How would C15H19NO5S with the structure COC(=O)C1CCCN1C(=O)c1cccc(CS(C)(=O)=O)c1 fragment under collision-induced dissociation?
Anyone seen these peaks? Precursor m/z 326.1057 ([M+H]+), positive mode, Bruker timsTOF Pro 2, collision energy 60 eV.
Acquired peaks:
90.047 = 100 = C7H6+
118.042 = 41 = C8H6O+
89.039 = 26 = C7H5+
